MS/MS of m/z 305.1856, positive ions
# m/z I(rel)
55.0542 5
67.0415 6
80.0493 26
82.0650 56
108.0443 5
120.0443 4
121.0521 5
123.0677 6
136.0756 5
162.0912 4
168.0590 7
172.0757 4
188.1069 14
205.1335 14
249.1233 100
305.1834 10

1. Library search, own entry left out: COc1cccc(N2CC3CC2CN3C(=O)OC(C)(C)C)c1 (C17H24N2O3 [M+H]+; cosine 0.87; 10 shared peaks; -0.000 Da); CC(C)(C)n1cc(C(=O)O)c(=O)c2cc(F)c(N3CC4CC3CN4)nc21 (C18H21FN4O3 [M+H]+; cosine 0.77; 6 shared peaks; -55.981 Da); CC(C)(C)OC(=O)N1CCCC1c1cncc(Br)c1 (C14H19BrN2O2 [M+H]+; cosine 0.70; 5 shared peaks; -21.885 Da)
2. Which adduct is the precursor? [M+H]+
3. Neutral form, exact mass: 304.1787
4. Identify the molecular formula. C17H24N2O3
5. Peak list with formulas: 249.1233 C13H17N2O3+; 82.0650 C5H8N+; 80.0493 C5H6N+
6. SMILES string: COc1ccccc1N1CC2CC1CN2C(=O)OC(C)(C)C
7. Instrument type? Orbitrap ID-X, MSn scans merged into one pseudo-MS2
8. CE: NCE 15/20/30/40/60 merged
